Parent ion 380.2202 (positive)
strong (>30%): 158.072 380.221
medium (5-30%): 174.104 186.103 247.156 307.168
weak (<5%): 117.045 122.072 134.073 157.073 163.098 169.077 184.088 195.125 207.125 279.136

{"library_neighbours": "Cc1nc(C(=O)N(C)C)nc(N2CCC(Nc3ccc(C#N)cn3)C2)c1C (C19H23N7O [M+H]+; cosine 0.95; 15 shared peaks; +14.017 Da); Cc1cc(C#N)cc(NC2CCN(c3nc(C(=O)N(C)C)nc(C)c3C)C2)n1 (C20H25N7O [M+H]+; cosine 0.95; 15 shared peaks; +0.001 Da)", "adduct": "[M+H]+", "neutral_mass": "379.2121", "formula": "C20H25N7O", "precursor_ion": "C20H26N7O+", "fragments": "307.168 C17H19N6+, 247.156 C13H19N4O+, 186.103 C11H12N3+, 174.104 C10H12N3+, 158.072 C9H8N3+", "smiles": "Cc1ccc(C#N)c(NC2CCN(c3nc(C(=O)N(C)C)nc(C)c3C)C2)n1", "name": "4-[(3R)-3-[(3-cyano-6-methylpyridin-2-yl)amino]pyrrolidin-1-yl]-N,N,5,6-tetramethylpyrimidine-2-carboxamide", "instrument": "Bruker timsTOF Pro 2", "collision_energy": "20/40/60 eV combined", "ccs": "191.9"}
